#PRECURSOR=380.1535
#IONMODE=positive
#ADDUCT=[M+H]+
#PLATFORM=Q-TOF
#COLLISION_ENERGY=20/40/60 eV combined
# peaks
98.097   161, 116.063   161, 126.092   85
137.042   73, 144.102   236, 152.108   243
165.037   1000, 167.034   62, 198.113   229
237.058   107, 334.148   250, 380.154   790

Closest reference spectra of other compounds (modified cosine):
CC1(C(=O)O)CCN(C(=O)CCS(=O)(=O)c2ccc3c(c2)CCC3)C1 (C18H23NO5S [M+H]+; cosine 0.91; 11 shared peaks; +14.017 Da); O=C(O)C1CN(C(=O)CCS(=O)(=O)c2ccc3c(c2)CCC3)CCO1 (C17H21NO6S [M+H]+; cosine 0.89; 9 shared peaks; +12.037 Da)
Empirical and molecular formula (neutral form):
C19H25NO5S
What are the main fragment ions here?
334.148 C18H24NO3S+; 237.058 C12H13O3S+; 198.113 C10H16NO3+; 165.037 C9H9OS+; 152.108 C9H14NO+; 144.102 C7H14NO2+; 116.063 C9H8+; 98.097 C6H12N+
NEUTRAL_LOSSES:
CH2O2 (formic acid (or H2O + CO)) to 334.148
Translate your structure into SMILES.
CC1(C(=O)O)CCN(C(=O)CCS(=O)(=O)c2ccc3c(c2)CCC3)CC1
Assigned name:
1-[3-(2,3-dihydro-1H-indene-5-sulfonyl)propanoyl]-4-methylpiperidine-4-carboxylic acid
